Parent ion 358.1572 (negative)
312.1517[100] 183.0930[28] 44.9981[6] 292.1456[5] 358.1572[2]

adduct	[M+HCOO]-
formula	C18H20FN3O
groups	urea, benzene ring, pyridine
smiles	Cc1cc(NC(=O)NC2CC(C)(F)C2)ccc1-c1ccncc1
instrument	Orbitrap ID-X
collision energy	NCE 15%
